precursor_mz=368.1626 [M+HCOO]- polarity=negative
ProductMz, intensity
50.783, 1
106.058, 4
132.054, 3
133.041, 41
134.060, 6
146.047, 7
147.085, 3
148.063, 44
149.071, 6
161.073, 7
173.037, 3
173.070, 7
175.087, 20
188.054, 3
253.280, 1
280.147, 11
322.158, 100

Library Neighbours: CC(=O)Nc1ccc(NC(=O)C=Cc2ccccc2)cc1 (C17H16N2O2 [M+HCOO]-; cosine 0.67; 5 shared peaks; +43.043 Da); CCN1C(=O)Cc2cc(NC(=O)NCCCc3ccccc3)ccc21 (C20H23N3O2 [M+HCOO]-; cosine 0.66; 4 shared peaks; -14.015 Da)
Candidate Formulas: C16H22FN3O3 (-0.4 ppm), C12H21N9S (+1.0 ppm), C19H21N3O2 (+3.2 ppm), C16H25N3O2S (-7.3 ppm); 28 CHNOPSFCl formulas within 10 ppm
Formula: C19H21N3O2
Groups: amide; lactam; aniline nitrogen; benzene ring
Smiles: CC(=O)Nc1cccc(NC2CCN(c3ccc(C)cc3)C2=O)c1
Instrument: Bruker timsTOF Pro 2
Collision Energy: 40 eV
Ccs: 266.6
